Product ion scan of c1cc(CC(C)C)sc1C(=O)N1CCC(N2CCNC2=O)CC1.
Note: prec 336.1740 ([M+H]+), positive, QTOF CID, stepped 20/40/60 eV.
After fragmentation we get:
+++ [over 30%]: 167.054, 196.109 | ++ [5 to 30%]: 96.004, 97.011, 123.999, 125.006, 169.050, 336.175 | + [up to 5%]: 87.056, 125.072, 152.119
Ion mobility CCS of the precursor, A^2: 181.0
